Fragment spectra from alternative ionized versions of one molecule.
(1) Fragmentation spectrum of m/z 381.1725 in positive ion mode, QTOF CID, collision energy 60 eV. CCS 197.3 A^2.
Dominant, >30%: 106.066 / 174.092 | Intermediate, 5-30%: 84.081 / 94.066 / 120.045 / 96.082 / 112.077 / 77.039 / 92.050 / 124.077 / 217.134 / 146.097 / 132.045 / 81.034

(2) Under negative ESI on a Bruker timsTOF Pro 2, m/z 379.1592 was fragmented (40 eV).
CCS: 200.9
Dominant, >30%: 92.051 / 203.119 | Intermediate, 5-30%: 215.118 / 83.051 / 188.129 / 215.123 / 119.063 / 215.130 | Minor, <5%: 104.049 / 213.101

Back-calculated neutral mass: 380.1652 from 381.1725 as [M+H]+; 380.1665 from 379.1592 as [M-H]-.
What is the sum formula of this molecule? C21H21FN4O2. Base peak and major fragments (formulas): from the [M-H]- precursor, 215.130 C12H15N4-, 215.118 C13H15N2O-, 203.119 C12H15N2O-, 104.049 C7H6N-, 83.051 C5H7O-. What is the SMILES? O=C(Nc1ccccc1)C1CCCN(Cc2nc(-c3ccc(F)cc3)no2)C1.
